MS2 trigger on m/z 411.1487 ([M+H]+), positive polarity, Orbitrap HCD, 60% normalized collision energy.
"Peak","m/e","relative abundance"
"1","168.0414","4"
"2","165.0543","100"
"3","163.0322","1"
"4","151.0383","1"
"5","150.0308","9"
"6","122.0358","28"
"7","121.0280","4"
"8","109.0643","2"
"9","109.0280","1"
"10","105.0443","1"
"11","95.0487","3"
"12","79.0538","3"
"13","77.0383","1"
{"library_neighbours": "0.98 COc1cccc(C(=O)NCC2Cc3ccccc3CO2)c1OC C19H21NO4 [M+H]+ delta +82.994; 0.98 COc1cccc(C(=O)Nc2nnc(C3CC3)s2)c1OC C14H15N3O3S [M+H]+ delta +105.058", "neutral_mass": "410.1413", "candidate_formulas": "C21H22N4O3S (+0.4 ppm), C13H26N6O5S2 (+2.0 ppm), C13H26F3N2O7P (-3.8 ppm); 90 CHNOPSFCl formulas within 5 ppm", "formula": "C21H22N4O3S", "precursor_ion": "C21H23N4O3S+", "fragments": "165.0543 C9H9O3+; 121.0280 C7H5O2+; 95.0487 C6H7O+", "smiles": "COc1cccc(C(=O)N2CCN(c3ccc(-c4cccs4)nn3)CC2)c1OC"}
